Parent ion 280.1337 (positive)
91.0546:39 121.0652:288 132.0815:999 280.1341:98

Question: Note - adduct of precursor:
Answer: [M+H-NH3]+
Question: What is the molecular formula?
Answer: C18H20N2O2
Question: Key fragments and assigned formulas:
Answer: 132.0815 C9H10N+; 121.0652 C8H9O+; 91.0546 C7H7+
Question: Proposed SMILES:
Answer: COc1ccccc1CC(=O)NC1Cc2ccccc2C1N
Question: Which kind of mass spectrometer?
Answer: Bruker timsTOF Pro 2
Question: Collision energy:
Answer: 20 eV
Question: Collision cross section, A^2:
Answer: 173.8
